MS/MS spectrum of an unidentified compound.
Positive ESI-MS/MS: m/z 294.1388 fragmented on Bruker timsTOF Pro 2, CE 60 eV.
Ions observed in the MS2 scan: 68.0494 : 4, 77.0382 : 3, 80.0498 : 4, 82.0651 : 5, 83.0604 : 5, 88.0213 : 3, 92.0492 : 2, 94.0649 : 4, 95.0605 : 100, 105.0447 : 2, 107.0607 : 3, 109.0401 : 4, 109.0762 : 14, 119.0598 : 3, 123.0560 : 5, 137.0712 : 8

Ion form [M+H]+; neutral M computed as 294.1388 - 1.0073 = 293.1315.
Elemental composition C13H19N5OS (+1.7 ppm, RDBE 7), picked from 22 formulas within 10 ppm.
Fragment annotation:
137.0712 C7H9N2O+, loss of C6H11N3S
123.0560 C6H7N2O+, loss of C7H13N3S
109.0762 C6H9N2+, loss of C7H11N3OS
95.0605 C5H7N2+, loss of C8H13N3OS
83.0604 C4H7N2+, loss of C9H13N3OS
Substructures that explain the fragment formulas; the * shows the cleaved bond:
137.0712 *CCOC(*)c1cnn(C)c1
123.0560 *COC(*)c1cnn(C)c1
95.0605 *C(*)c1cnn(C)c1
83.0604 *c1cnn(C)c1
Final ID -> CCc1nsc(NC2CCCOC2c2cnn(C)c2)n1 | C13H19N5OS
